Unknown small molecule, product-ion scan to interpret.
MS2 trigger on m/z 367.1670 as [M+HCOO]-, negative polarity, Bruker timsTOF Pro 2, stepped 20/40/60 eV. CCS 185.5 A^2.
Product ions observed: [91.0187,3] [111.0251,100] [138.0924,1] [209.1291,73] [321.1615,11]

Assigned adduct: [M+HCOO]-. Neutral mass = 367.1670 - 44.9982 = 322.1688 Da.
Searched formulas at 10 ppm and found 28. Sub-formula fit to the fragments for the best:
C13H22N8S -0.1 ppm, 100%
C17H23FN2O3 -1.5 ppm, 100%
C20H22N2O2 +2.1 ppm, 100%
Same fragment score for C17H23FN2O3 and C13H22N8S; reported formula C17H23FN2O3 (error -1.5 ppm, RDBE 7).
Main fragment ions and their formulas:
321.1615 C17H22FN2O3-, loss of formic acid from the adduct (CH2O2)
209.1291 C11H17N2O2-, loss of C7H7FO3
111.0251 C6H4FO-, loss of C12H20N2O4
Answer: N-ethyl-1-[3-(4-fluorophenoxy)propanamido]cyclopentane-1-carboxamide; C17H23FN2O3; CCNC(=O)C1(NC(=O)CCOc2ccc(F)cc2)CCCC1
